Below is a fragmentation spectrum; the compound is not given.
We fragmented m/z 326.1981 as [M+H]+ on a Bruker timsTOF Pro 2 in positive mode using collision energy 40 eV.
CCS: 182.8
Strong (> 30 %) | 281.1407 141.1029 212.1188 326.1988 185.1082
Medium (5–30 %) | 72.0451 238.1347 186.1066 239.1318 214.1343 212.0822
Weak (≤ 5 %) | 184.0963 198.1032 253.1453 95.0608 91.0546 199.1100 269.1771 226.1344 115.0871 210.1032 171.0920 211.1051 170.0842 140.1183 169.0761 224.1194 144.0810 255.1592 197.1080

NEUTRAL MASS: 325.1903
PRECURSOR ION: C18H24N5O+
FRAGMENTS: 281.1407 C16H17N4O+; 239.1318 C14H15N4+; 238.1347 C15H16N3+; 214.1343 C13H16N3+; 212.1188 C13H14N3+; 198.1032 C12H12N3+; 141.1029 C7H13N2O+; 72.0451 C3H6NO+
DIAGNOSTIC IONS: 91.0546 = benzyl/tropylium
FORMULA: C18H23N5O
RDBE: 10
SMILES: N(C)(C)C(=O)N1CCN(c2ccnc(Cc3ccccc3)n2)CC1
NAME: 4-(2-benzylpyrimidin-4-yl)-N,N-dimethylpiperazine-1-carboxamide
